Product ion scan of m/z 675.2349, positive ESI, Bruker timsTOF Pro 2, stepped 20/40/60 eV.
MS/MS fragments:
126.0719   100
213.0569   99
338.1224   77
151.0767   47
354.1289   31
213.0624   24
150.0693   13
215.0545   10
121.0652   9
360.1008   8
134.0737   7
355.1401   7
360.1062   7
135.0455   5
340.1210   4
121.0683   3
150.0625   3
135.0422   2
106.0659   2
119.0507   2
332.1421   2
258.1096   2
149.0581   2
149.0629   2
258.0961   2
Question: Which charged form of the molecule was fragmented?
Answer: [2M+H]+
Question: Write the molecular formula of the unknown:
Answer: C17H20FNO3S
Question: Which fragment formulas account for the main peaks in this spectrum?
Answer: 338.1224 C17H21FNO3S+; 126.0719 C7H9FN+
Question: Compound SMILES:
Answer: c1(NC(C)c2ccc(S(C)(=O)=O)c(OC)c2)cc(C)ccc1F
